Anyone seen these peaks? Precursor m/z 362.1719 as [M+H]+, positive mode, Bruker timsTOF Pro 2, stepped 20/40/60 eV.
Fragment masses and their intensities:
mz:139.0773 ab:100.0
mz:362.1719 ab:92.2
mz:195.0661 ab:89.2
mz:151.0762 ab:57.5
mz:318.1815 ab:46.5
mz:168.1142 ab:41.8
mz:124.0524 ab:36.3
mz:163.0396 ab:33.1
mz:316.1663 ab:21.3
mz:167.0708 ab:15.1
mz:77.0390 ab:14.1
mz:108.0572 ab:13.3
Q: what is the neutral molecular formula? C18H23N3O5. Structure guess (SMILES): c1c(OC)cc(OC)cc1C(C(=O)O)N1CCCC(c2nc(C)no2)C1.
